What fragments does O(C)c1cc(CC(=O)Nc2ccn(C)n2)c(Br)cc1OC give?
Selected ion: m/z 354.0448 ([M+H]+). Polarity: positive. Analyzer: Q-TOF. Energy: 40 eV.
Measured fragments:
228.9866 / 100;
98.0717 / 65;
178.0630 / 37;
151.0760 / 21;
97.0637 / 18;
163.0399 / 16;
124.0508 / 11
CCS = 175.5
